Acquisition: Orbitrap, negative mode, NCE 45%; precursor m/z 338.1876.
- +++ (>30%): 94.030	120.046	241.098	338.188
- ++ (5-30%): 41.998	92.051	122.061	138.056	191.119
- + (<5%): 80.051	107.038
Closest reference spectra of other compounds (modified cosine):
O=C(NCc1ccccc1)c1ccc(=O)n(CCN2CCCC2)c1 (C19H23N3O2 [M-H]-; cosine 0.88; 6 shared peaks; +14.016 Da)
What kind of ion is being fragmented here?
[M-H]-
So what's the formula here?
C20H25N3O2
Are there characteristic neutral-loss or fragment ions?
41.998 = cyanate
Groups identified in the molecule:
amide, tertiary amine, benzene ring, pyridine, pyrrolidine
Any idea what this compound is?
N-(4-ETHYLPHENYL)-6-OXO-1-[2-(PYRROLIDIN-1-YL)ETHYL]-1,6-DIHYDROPYRIDINE-3-CARBOXAMIDE
Structure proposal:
CCc1ccc(NC(=O)c2ccc(=O)n(CCN3CCCC3)c2)cc1
